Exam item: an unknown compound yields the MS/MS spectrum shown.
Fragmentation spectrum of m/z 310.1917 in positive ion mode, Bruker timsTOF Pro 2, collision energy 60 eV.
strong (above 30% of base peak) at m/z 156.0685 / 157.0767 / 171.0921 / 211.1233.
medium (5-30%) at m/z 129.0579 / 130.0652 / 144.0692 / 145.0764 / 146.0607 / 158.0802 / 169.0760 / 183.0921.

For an [M+H]+ ion, the uncharged species has mass 310.1917 - 1.0073 = 309.1844 Da.
Q: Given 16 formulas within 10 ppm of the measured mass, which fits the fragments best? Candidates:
C19H23N3O +1.0 ppm, 96%
C9H21F2N9O +2.3 ppm, 72%
C17H28NO2P -4.3 ppm, 91%
C12H20FN9 +6.0 ppm, 78%
C19H23N3O is favoured by the fragmentation data (+1.0 ppm; RDBE 10).
Explaining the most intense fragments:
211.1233 C14H15N2+, loss of C5H9NO
183.0921 C12H11N2+, loss of C7H13NO
171.0921 C11H11N2+, loss of C8H13NO
169.0760 C11H9N2+, loss of C8H15NO
157.0767 C10H9N2+, loss of C9H15NO
156.0685 C10H8N2+, loss of C9H16NO
145.0764 C9H9N2+, loss of C10H15NO
144.0692 C9H8N2+, loss of C10H16NO
129.0579 C9H7N+, loss of C10H17N2O
This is N-(cyclopropylmethyl)-1-(quinolin-4-yl)piperidine-3-carboxamide (C19H23N3O): O=C(NCC1CC1)C1CCCN(c2ccnc3ccccc23)C1
